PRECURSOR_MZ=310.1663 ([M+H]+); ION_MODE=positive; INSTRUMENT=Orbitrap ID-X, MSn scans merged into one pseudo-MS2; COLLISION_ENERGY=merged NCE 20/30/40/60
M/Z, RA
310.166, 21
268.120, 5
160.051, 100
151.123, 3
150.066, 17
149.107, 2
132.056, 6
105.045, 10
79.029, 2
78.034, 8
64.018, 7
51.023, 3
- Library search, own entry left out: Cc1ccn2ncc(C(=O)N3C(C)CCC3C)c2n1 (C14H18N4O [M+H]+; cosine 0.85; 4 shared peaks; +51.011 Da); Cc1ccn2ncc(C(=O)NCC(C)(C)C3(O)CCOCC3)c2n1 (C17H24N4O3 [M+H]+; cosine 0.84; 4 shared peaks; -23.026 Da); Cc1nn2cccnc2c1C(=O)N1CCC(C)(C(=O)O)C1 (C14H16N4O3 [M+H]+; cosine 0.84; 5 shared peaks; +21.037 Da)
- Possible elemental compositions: C17H19N5O (+0.2 ppm), C9H23N7O3S (+2.3 ppm), C12H19F4N5 (+4.4 ppm); 10 CHNOPSFCl formulas within 5 ppm
- Best-fit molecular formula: C17H19N5O
- Can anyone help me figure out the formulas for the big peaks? 160.051 C8H6N3O+, 105.045 C6H5N2+, 78.034 C5H4N+
- Proposed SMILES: c1ccc(CN(C(=O)c2cnc3n[nH]c(C)c3c2)C(C)C)nc1
